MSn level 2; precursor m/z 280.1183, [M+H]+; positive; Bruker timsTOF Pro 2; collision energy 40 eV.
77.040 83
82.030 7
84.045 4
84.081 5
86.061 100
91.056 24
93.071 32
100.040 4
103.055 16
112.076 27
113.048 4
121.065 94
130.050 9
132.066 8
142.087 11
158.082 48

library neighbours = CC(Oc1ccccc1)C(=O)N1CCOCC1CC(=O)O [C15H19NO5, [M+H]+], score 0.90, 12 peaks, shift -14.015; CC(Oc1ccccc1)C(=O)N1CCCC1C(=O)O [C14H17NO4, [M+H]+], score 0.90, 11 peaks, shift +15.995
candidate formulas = C10H13F4N5 (+1.1 ppm), C14H17NO5 (+1.3 ppm), C15H21NS2 (-1.9 ppm), C11H18FNO6 (-2.8 ppm), C15H18FNOS (+6.1 ppm); 16 CHNOPSFCl formulas within 10 ppm
formula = C14H17NO5
fragments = 158.082 C7H12NO3+, 121.065 C8H9O+, 112.076 C6H10NO+, 103.055 C8H7+, 93.071 C7H9+, 91.056 C7H7+, 86.061 C4H8NO+, 77.040 C6H5+
rdbe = 7
groups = carboxylic acid, amide, benzene ring, morpholine
smiles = c1(OC(C)C(=O)N2CCOC(C(=O)O)C2)ccccc1
